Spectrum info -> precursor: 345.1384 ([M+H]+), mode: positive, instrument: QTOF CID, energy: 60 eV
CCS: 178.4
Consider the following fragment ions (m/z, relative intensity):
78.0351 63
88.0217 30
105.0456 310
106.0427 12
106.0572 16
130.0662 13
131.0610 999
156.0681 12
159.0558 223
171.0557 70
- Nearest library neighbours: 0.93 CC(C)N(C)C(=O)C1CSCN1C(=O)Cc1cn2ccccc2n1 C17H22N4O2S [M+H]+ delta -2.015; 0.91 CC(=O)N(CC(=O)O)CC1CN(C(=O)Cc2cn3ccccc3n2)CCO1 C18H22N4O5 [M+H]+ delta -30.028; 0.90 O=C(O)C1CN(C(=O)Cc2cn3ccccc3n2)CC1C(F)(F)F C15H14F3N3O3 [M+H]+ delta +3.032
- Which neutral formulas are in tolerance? C17H20N4O2S (+1.2 ppm), C14H19ClF2N6 (-4.8 ppm), C10H23ClFN6O2P (+5.4 ppm), C13H22F2O8 (+8.3 ppm); 72 CHNOPSFCl formulas within 10 ppm
- Which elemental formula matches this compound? C17H20N4O2S
- Count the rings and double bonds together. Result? 10
- Suggested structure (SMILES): O=C(C1CSCN1C(=O)Cc1cn2ccccc2n1)N1CCCC1
- Proposed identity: 2-{imidazo[1,2-a]pyridin-2-yl}-1-[4-(pyrrolidine-1-carbonyl)-1,3-thiazolidin-3-yl]ethan-1-one
